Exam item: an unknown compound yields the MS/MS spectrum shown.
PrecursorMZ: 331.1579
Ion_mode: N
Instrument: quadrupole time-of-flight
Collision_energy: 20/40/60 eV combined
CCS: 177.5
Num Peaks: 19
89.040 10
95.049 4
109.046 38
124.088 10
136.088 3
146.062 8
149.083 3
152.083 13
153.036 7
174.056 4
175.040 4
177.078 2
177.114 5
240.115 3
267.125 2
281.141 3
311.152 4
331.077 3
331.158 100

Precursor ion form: [M-H]-
Which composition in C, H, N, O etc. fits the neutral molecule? C17H21FN4O2
What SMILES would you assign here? CCCc1n[nH]c(C2CN(C(=O)c3cc(C)ccc3F)CCO2)n1
